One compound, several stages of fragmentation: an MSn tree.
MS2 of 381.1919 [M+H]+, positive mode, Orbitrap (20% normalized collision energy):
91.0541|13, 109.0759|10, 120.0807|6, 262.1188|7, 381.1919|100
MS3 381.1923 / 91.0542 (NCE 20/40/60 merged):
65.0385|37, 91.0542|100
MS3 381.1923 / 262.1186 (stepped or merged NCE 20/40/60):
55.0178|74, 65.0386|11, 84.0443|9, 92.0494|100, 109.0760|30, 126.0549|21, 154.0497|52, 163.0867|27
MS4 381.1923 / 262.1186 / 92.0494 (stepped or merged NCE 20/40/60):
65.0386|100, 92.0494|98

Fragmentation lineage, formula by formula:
C21H25N4O3+, minus C14H18N4O3 gives C7H7+
C21H25N4O3+, minus C8H9N gives C13H16N3O3+, minus C7H10N2O3 gives C6H6N+
Suggest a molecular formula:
C21H24N4O3
Proposed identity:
3-[(1-benzyl-5-oxopyrrolidin-3-yl)formamido]-N-[(pyridin-3-yl)methyl]propanamide
Suggested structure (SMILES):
O=C(CCNC(=O)C1CC(=O)N(Cc2ccccc2)C1)NCc1cccnc1
